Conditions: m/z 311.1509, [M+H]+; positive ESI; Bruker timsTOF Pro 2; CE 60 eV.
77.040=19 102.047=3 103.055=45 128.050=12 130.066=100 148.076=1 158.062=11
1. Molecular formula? C17H18N4O2
2. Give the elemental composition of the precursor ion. C17H19N4O2+
3. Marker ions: 77.040 = phenyl
4. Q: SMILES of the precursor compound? Cc1nc(C2(NC(=O)c3cccc4c3ccn4C)CCC2)no1
